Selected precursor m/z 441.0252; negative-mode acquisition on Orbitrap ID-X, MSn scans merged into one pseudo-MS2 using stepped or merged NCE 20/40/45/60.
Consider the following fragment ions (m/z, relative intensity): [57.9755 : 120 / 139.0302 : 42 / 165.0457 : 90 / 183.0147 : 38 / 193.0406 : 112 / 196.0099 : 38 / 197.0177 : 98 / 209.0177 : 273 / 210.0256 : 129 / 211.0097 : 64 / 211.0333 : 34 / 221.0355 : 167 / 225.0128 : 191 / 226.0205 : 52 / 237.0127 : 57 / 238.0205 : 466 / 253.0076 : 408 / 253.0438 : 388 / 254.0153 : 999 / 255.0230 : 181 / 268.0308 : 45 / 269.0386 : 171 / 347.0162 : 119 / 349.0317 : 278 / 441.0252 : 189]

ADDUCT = [M-H]-
FORMULA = C17H18N2O6S3
SMILES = CCS(=O)(=O)c1nc2ccc(NS(=O)(=O)c3cc(OC)ccc3OC)cc2s1
NAME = N-[2-(ETHANESULFONYL)-1,3-BENZOTHIAZOL-6-YL]-2,5-DIMETHOXYBENZENE-1-SULFONAMIDE
